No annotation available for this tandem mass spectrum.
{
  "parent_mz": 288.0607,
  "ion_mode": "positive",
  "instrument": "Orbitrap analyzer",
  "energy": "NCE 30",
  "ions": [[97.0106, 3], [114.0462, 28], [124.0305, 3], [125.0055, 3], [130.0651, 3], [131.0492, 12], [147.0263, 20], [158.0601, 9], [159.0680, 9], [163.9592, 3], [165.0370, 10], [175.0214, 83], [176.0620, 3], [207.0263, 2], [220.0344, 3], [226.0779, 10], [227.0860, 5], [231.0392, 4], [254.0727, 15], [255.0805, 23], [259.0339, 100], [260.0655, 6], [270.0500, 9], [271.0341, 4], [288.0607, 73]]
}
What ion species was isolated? [M+H-H2O]+
Candidate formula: C14H12FN3O2S
Propose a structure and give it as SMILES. OC(CNc1ncc(F)cn1)c1ccc(-c2ccco2)s1
Identity: 2-[(5-fluoropyrimidin-2-yl)amino]-1-[5-(furan-2-yl)thiophen-2-yl]ethan-1-ol
